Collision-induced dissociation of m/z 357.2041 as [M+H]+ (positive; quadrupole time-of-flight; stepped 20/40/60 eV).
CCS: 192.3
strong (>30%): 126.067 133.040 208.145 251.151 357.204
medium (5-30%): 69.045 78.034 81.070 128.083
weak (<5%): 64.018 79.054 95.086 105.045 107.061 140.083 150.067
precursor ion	C18H25N6O2+
fragments	208.145 C11H18N3O+; 133.040 C7H5N2O+; 126.067 C5H8N3O+
formula	C18H24N6O2
smiles	c1(C#N)ccc(C(=O)NC2CCCCC2Cc2nn(C)c(=O)n2C)n1C
